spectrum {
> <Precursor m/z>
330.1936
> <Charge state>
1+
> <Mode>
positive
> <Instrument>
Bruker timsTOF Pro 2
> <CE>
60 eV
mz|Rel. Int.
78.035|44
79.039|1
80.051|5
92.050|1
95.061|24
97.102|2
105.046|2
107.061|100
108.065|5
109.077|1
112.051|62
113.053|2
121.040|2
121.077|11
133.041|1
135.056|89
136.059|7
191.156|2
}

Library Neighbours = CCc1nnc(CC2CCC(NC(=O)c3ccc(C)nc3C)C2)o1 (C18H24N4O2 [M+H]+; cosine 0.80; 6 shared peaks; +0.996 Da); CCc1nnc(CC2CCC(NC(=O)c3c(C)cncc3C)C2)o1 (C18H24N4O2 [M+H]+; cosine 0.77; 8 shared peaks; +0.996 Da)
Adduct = [M+H]+
Neutral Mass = 329.1852
Formula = C17H23N5O2
Precursor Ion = C17H24N5O2+
Fragments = 135.056 C7H7N2O+; 112.051 C4H6N3O+; 107.061 C6H7N2+; 95.061 C5H7N2+; 78.035 C5H4N+
Rdbe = 9
Groups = amide; pyridine
Smiles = Cn1cnn(CC(=O)N(CC2CCCCC2)c2ccccn2)c1=O
Name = N-(cyclohexylmethyl)-2-(4-methyl-5-oxo-4,5-dihydro-1H-1,2,4-triazol-1-yl)-N-(pyridin-2-yl)acetamide
